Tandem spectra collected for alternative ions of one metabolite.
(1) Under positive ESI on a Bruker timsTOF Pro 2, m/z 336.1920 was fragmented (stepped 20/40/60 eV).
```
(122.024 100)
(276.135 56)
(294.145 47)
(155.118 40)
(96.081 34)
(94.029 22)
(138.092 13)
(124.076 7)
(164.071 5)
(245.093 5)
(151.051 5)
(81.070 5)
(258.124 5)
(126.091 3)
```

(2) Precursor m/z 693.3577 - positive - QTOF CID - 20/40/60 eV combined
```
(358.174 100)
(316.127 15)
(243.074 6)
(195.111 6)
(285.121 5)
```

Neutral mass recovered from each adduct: 335.1847 from 336.1920 as [M+H]+; 335.1842 from 693.3577 as [2M+Na]+.
FORMULA: C17H25N3O4
FRAGMENTS: from the [2M+Na]+ precursor, 358.174 C17H25N3NaO4+; 316.127 C14H19N3NaO4+; 285.121 C14H18N2NaO3+; 243.074 C11H12N2NaO3+; 195.111 C8H16N2NaO2+
SMILES: C(C(=O)NC)C1(O)CCCN(C(=O)c2cccnc2OC(C)C)C1
